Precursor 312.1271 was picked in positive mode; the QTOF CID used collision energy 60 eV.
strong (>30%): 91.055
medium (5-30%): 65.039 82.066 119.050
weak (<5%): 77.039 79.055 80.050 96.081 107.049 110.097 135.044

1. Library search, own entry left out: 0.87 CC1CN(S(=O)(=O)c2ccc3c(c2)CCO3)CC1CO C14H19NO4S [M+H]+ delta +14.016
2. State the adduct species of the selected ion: [M+H]+
3. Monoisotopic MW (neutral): 311.1191
4. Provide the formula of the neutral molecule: C15H21NO4S
5. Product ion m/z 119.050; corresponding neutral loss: C7H15NO3S
6. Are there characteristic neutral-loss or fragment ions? 91.055 = benzyl/tropylium; 77.039 = phenyl
7. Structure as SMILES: c1ccc2c(c1S(=O)(=O)N1CCC(O)(CC)CC1)OCC2
8. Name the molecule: 1-(2,3-dihydro-1-benzofuran-7-sulfonyl)-4-ethylpiperidin-4-ol
